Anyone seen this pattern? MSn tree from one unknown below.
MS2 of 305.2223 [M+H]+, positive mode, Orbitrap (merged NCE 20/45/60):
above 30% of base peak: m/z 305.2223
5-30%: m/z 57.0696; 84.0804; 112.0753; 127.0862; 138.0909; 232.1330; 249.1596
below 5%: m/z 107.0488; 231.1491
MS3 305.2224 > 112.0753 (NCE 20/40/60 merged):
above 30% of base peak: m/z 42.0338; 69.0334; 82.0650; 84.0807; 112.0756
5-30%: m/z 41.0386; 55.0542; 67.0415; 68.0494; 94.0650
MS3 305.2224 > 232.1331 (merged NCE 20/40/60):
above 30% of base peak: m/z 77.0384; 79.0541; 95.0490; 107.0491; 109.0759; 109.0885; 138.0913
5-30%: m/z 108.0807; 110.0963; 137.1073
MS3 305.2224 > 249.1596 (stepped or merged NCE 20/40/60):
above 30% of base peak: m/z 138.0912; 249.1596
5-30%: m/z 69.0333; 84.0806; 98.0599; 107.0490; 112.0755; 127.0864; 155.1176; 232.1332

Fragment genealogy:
C18H29N2O2+ -(C12H19NO)-> C6H10NO+
C18H29N2O2+ -(C4H11N)-> C14H18NO2+
C18H29N2O2+ -(C4H8)-> C14H21N2O2+
Give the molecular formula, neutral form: C18H28N2O2
2D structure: CC(C)(C)NC(=O)C1CCN(CCCOc2ccccc2)C1
